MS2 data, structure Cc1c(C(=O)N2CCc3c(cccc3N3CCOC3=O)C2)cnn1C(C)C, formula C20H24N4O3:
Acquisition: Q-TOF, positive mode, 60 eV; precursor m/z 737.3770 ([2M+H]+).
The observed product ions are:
over 30% | 369.1924 [C20H25N4O3+], 245.0928 [C13H13N2O3+], 202.0866 [C12H12NO2+], 151.0872 [C8H11N2O+]
5 to 30% | 327.1457 [C17H19N4O3+], 219.1143 [C12H15N2O2+], 109.0405 [C5H5N2O+]
up to 5% | 217.0979 [C12H13N2O2+], 203.0856, 158.0970 [C11H12N+]
